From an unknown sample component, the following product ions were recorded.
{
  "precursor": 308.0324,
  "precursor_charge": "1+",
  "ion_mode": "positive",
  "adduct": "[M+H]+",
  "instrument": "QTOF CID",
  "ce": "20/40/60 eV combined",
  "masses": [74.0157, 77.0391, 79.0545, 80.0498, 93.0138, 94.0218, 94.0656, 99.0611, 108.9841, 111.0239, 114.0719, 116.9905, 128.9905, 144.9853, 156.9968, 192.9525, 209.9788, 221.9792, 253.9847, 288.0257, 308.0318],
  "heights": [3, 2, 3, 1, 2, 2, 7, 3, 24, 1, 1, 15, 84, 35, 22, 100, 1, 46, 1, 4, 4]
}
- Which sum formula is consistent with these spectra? C12H12ClF2NO2S
- Structure, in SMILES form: C12CN(S(=O)(=O)c3ccc(F)cc3Cl)CC1C2CF
